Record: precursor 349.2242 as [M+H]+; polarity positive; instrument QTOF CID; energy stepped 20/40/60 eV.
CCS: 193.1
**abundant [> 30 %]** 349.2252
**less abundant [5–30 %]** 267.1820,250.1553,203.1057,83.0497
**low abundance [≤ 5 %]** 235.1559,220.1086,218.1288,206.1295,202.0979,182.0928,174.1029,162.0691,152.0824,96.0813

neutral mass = 348.2161
precursor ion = C18H29N4O3+
fragments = 267.1820 C13H23N4O2+; 250.1553 C13H20N3O2+; 174.1029 C10H12N3+; 83.0497 C5H7O+
formula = C18H28N4O3
rdbe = 7
groups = amide, methoxy, aniline nitrogen, pyrrolidine, pyrimidine
smiles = O(C)Cc1nc(OC)cc(N2CC(NC(=O)C3CC3C)C(C)(C)C2)n1
